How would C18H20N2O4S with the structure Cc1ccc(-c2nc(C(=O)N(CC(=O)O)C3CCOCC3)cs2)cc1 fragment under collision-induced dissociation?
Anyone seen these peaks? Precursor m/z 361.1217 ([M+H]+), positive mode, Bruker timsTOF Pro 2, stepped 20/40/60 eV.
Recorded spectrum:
130.0660	12
174.0382	27	C10H8NS+
202.0333	100	C11H8NOS+
220.0436	13
231.0599	7	C12H11N2OS+
277.0654	61	C13H13N2O3S+
289.0654	13	C14H13N2O3S+
361.1230	12	C18H21N2O4S+
